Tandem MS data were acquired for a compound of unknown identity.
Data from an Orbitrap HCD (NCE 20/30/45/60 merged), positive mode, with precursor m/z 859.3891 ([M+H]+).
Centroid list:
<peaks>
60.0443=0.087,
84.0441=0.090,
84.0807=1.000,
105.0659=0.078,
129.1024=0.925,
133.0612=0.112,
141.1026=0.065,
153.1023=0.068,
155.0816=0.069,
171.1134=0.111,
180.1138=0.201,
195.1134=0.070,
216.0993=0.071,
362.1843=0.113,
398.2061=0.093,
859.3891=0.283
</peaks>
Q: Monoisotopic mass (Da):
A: 858.3832
Q: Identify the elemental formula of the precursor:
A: C33H55N12O15+
Q: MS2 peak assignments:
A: 180.1138 C9H14N3O+; 171.1134 C8H15N2O2+; 133.0612 C4H9N2O3+; 129.1024 C6H13N2O+; 105.0659 C3H9N2O2+; 84.0807 C5H10N+; 84.0441 C4H6NO+; 60.0443 C2H6NO+
Q: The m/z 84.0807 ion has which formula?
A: C5H10N+
Q: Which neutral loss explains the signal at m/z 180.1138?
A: C24H41N9O14
Q: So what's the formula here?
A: C33H54N12O15
Q: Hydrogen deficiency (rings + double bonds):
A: 13
Q: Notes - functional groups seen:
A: carboxylic acid; amide; lactam; alcohol; primary amine
Q: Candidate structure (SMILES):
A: CC(NC(=O)C1CCC(=O)N1)C(=O)NC(CCCCN)C(=O)NC(CO)C(=O)NC(CCC(N)=O)C(=O)NCC(=O)NCC(=O)NC(CO)C(=O)NC(CC(N)=O)C(=O)O
Q: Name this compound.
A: Nonathymulin
